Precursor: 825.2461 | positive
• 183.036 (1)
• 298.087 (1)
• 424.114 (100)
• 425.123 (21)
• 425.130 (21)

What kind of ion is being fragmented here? [2M+Na]+. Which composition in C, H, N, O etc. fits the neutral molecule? C22H16FN5O2. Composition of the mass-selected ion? C44H32F2N10NaO4+. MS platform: Bruker timsTOF Pro 2. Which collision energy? 60 eV. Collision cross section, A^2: 280.1.
